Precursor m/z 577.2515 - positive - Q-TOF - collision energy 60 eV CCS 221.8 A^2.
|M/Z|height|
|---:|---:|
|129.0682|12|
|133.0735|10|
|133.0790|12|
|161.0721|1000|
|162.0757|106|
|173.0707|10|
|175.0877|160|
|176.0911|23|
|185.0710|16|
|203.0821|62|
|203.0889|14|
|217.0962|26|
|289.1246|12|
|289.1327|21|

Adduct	[2M+H]+
Formula	C14H16N4O3
Precursor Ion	C28H33N8O6+
Name	5-{2-[3-(methoxymethyl)-1,2,4-oxadiazol-5-yl]ethyl}-4,6-dimethyl-2-oxo-1,2-dihydropyridine-3-carbonitrile
Smiles	COCc1noc(CCc2c(C)[nH]c(=O)c(C#N)c2C)n1
